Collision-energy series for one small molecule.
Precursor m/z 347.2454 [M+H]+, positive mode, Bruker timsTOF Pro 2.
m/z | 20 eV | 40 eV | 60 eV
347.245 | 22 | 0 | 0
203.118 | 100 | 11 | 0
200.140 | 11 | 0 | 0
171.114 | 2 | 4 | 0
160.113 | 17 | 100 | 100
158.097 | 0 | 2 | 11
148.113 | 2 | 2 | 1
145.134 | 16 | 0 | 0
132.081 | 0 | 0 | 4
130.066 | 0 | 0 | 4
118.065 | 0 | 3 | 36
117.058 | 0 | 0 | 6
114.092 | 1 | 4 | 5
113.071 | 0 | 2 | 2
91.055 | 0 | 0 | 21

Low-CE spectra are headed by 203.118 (C12H15N2O+); high-CE spectra are headed by 160.113 (C11H14N+).
formula	C19H30N4O2
name	3-methyl-3-[2-(morpholin-4-yl)ethyl]-1-{[2-(pyrrolidin-1-yl)phenyl]methyl}urea
smiles	CN(CCN1CCOCC1)C(=O)NCc1ccccc1N1CCCC1
